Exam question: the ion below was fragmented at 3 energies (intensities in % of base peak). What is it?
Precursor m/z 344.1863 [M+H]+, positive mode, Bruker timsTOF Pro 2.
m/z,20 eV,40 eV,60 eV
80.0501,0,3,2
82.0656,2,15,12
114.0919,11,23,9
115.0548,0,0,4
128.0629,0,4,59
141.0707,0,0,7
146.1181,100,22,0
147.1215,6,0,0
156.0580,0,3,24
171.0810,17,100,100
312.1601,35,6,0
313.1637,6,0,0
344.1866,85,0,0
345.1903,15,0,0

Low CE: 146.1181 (C7H16NO2+) most intense. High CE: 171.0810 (C12H11O+) most intense.
- Main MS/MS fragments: 312.1601 C19H22NO3+; 171.0810 C12H11O+; 156.0580 C11H8O+; 146.1181 C7H16NO2+; 128.0629 C10H8+; 114.0919 C6H12NO+; 82.0656 C5H8N+
- Composition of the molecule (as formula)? C20H25NO4
- Suggested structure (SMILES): COCC1CC(OC)CN1C(=O)Cc1cccc2ccc(OC)cc12
- Assigned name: 1-[(2S,4R)-4-methoxy-2-(methoxymethyl)pyrrolidin-1-yl]-2-(7-methoxynaphthalen-1-yl)ethan-1-one
